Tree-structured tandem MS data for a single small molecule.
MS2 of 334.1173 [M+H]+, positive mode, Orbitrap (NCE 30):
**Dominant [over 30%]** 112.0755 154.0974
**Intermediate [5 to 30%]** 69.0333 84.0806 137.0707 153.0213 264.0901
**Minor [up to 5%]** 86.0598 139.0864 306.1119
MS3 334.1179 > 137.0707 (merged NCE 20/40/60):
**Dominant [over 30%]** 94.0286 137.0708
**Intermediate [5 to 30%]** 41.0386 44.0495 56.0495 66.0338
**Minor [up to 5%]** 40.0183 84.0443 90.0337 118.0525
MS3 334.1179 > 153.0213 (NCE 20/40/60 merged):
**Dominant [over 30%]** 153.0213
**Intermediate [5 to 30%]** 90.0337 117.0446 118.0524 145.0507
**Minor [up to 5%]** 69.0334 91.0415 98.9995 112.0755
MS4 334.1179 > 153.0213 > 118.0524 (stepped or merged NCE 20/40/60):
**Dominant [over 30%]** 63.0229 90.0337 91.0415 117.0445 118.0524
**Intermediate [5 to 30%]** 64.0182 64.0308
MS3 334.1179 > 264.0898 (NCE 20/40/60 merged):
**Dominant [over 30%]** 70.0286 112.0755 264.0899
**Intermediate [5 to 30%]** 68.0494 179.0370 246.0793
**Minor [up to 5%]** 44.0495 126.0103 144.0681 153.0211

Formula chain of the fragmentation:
C14H17ClN7O+ -(C7H11N5O)-> C7H6ClN2+ -(Cl)-> C7H6N2+
C14H17ClN7O+ -(CH2N4)-> C13H15ClN3O+
1. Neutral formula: C14H16ClN7O
2. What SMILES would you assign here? O=C(CCCn1cnnn1)NCCn1cnc2cc(Cl)ccc21
